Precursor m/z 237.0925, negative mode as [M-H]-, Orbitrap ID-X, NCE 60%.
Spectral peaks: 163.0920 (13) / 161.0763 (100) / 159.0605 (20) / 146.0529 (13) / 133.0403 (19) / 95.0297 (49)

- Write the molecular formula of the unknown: C13H15FO3
- What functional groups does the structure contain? carboxylic acid, benzene ring, aryl fluoride
- What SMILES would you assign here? O=C(O)C1(Cc2ccc(F)cc2)CCOCC1
